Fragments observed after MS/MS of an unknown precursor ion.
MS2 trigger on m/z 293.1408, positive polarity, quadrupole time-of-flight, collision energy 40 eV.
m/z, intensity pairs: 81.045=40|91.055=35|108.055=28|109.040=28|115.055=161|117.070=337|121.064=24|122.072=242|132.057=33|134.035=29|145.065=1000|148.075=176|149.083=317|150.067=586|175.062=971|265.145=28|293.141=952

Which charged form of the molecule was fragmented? [M+H]+. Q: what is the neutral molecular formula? C17H16N4O. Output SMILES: C(=O)(Nc1ccc2nc(C)nn2c1)c1ccc2c(c1)CCC2.
